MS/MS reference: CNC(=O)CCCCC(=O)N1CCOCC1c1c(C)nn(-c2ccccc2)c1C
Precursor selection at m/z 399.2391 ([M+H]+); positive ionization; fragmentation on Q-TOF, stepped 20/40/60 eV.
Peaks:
Ion m/z: 399.2397; 258.1606; 227.1396; 215.1186; 196.0978; 186.1248; 185.1292; 185.1079; 173.1081; 168.1026; 167.1187; 154.0869; 142.0869; 126.0915; 118.0655; 114.0918; 111.0444; 110.0603; 96.0811; 86.0601
I(rel): 0.86; 0.13; 0.22; 0.48; 0.08; 0.05; 0.26; 0.05; 0.22; 0.06; 0.07; 0.35; 1.00; 0.04; 0.11; 0.85; 0.04; 0.05; 0.06; 0.05
ann: C22H31N4O3+; C15H20N3O+; C11H19N2O3+; C13H15N2O+; C10H14NO3+; -; C9H17N2O2+; C12H13N2+; C11H13N2+; C9H14NO2+; C9H15N2O+; C8H12NO2+; C7H12NO2+; C7H12NO+; C8H8N+; C6H12NO+; C6H7O2+; C6H8NO+; C6H10N+; C4H8NO+
Ion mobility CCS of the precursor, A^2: 188.9
